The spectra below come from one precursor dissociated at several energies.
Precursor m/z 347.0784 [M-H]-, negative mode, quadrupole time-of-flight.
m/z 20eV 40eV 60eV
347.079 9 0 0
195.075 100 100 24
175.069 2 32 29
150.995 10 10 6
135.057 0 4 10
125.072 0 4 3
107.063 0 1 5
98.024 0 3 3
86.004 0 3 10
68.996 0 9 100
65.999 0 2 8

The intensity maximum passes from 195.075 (C7H10F3N2O-) at low energy to 68.996 (CF3-) at high energy.
1. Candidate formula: C15H16ClF3N2O2
2. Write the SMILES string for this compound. N(CC(F)(F)F)C(=O)C1CCCN1C(=O)Cc1cccc(Cl)c1
3. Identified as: 1-[2-(3-chlorophenyl)acetyl]-N-(2,2,2-trifluoroethyl)pyrrolidine-2-carboxamide
